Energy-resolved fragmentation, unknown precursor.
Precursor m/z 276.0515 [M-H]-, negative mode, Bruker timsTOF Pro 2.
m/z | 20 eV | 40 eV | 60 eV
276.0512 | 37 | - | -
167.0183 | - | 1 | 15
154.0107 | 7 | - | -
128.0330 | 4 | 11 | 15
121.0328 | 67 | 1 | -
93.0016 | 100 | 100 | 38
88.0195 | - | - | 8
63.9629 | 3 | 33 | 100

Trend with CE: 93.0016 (C2H5O2S-) dominant early, 63.9629 (O2S-) dominant late.
formula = C11H13F2NO3S
smiles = CCS(=O)(=O)C(C)C(=O)Nc1ccc(F)c(F)c1
